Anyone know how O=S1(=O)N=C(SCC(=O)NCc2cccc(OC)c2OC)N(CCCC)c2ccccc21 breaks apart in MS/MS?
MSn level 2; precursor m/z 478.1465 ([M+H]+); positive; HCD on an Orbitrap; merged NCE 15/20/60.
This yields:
dominant:
136.0518 [C8H8O2+] 151.0753 [C9H11O2+] 311.0518 [C13H15N2O3S2+]
intermediate:
57.0698 [C4H9+] 91.0541 [C7H7+] 215.9785 [C7H6NO3S2+] 254.9894 [C9H7N2O3S2+]
minor:
135.0440 [C8H7O2+] 150.0007 [C7H4NOS+] 166.0196 [C7H6N2OS+] 168.0113 [C7H6NO2S+] 226.9946 [C8H7N2O2S2+] 478.1449 [C22H28N3O5S2+]
